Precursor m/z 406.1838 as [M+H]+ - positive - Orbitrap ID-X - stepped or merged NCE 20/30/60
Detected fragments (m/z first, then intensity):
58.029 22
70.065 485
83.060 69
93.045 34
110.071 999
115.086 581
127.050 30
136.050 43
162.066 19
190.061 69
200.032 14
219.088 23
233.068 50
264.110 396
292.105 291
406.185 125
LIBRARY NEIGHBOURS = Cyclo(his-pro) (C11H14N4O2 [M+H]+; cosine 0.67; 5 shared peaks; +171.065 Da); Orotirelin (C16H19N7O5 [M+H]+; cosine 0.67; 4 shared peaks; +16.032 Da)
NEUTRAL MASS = 405.1761
CANDIDATE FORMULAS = C17H23N7O5 (+1.1 ppm), C12H26F3N7O3S (-1.2 ppm), C19H33Cl2N3S (-1.7 ppm), C12H32ClN7O2S2 (+4.4 ppm), C17H31F4NOS2 (-4.4 ppm); 54 CHNOPSFCl formulas within 5 ppm
FORMULA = C17H23N7O5
PRECURSOR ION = C17H24N7O5+
FRAGMENTS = 292.105 C12H14N5O4+, 264.110 C11H14N5O3+, 233.068 C10H9N4O3+, 190.061 C9H8N3O2+, 115.086 C5H11N2O+, 110.071 C5H8N3+, 83.060 C4H7N2+, 70.065 C4H8N+
DIAGNOSTIC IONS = 110.071 = histidine immonium, 70.065 = pyrrolinium (proline/pyrrolidine immonium)
CLASS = Organic acids and derivatives > Carboxylic acids and derivatives > Amino acids, peptides, and analogues
SMILES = CN1C(=O)CC(C(=O)NC(Cc2cnc[nH]2)C(=O)N2CCCC2C(N)=O)NC1=O
NAME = Taltirelin
